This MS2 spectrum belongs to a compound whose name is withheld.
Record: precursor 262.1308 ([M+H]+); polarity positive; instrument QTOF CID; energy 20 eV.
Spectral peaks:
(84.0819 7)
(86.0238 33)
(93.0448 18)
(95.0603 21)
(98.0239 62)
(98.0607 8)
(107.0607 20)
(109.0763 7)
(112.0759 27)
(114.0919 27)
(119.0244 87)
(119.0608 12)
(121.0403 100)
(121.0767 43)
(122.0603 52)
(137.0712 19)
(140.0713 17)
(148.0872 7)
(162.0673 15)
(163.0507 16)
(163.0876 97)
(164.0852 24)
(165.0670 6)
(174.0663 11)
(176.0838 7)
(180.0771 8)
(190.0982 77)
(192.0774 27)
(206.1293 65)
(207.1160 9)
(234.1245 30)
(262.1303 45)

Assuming [M+H]+, subtracting the adduct gives 262.1308 - 1.0073 = 261.1235 Da for the neutral.
Considering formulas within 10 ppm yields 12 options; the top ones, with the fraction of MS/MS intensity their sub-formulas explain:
C9H16FN5O3 -0.7 ppm, 60%
C10H20N3O3P -2.7 ppm, 39%
C12H15N5O2 +3.6 ppm, 97%
C7H16ClN9 +6.9 ppm, 68%
C9H19N5O2S -9.3 ppm, 41%
For C12H15N5O2, m/z 98.0239 corresponds to C4H4NO2+; C7H16ClN9 offers no such fragment.
Since C12H15N5O2 explains more fragment intensity than any rival, it was chosen (+3.6 ppm, RDBE 8).
Reading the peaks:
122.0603 C7H8NO+, loss of C5H8N4O
114.0919 C6H12NO+, loss of C6H4N4O
112.0759 C6H10NO+, loss of C6H6N4O
98.0239 C4H4NO2+, loss of C8H12N4
86.0238 C3H4NO2+, loss of C9H12N4
With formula C12H15N5O2, the structure that explains the spectrum is CCC1CN(C(=O)c2ccc3nnnn3c2)CCO1.
